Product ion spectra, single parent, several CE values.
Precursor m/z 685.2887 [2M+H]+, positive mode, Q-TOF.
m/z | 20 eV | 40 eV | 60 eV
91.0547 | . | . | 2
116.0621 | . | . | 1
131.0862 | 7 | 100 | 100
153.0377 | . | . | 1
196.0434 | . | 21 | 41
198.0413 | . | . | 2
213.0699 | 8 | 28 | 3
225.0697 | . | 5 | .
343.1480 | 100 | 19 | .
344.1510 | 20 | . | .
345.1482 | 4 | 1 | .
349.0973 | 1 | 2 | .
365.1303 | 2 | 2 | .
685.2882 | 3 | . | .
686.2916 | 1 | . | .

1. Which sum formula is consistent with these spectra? C19H22N2O2S
2. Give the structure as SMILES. CS(=O)c1ccc(CNC(=O)NCc2ccc3c(c2)CCC3)cc1
3. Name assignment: 3-[(2,3-dihydro-1H-inden-5-yl)methyl]-1-[(4-methanesulfinylphenyl)methyl]urea
